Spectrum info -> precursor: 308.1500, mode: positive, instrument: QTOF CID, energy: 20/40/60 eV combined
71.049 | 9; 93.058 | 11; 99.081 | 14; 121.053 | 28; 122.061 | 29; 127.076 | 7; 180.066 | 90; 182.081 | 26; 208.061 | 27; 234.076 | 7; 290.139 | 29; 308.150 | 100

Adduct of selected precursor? [M+H]+. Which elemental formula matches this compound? C16H21NO5. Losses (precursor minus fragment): H2O (water) to 290.139. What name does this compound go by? 2-[4-(N-methyl-2-methyloxane-3-amido)phenoxy]acetic acid. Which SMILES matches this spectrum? O1CCCC(C(=O)N(C)c2ccc(OCC(=O)O)cc2)C1C.
